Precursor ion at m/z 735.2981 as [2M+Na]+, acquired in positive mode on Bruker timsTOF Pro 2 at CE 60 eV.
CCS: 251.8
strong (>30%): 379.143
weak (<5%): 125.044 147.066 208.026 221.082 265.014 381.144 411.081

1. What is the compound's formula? C20H21FN2O3
